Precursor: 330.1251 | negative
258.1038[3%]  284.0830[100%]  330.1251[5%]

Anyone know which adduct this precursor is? [M-H]-. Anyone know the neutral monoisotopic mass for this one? 331.1321. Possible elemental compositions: C20H17N3O2 (+0.9 ppm), C11H26ClN3O4S (-2.7 ppm), C12H21N5O4S (+2.9 ppm); 30 CHNOPSFCl formulas within 5 ppm. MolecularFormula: C20H17N3O2. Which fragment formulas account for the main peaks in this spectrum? 284.0830 C18H10N3O-; 258.1038 C17H12N3-. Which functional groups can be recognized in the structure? carbamate, benzene ring, pyridine, indole. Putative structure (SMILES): CCOC(=O)Nc1cccc(-c2nccc3c2[nH]c2ccccc23)c1. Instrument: Orbitrap ID-X. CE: NCE 30%.
